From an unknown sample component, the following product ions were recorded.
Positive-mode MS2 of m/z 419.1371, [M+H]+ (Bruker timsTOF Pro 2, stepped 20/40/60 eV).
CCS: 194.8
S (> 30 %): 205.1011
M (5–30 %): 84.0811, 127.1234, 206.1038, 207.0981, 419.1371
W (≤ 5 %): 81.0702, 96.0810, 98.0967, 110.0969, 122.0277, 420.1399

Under [M+H]+, neutral M equals 419.1371 - 1.0073 = 418.1298 Da.
10 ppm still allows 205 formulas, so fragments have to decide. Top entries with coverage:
C12H16F6N8O2 -0.5 ppm, 98%
C17H19ClF4N6 +0.6 ppm, 98%
C17H21F3N4O3S +2.8 ppm, 98%
Spectrum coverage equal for C17H21F3N4O3S and C12H16F6N8O2. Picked C17H21F3N4O3S, +2.8 ppm, RDBE 8.
Product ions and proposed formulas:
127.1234 C7H15N2+, loss of C10H7F3N2O3S
98.0967 C6H12N+, loss of C11H10F3N3O3S
84.0811 C5H10N+, loss of C12H12F3N3O3S; tetrahydropyridinium (piperidine type)
Assigned: N-{[1-({3-[3-(trifluoromethyl)phenyl]-1,2,4-oxadiazol-5-yl}methyl)piperidin-2-yl]methyl}methanesulfonamide / C17H21F3N4O3S / CS(=O)(=O)NCC1CCCCN1Cc1nc(-c2cccc(C(F)(F)F)c2)no1
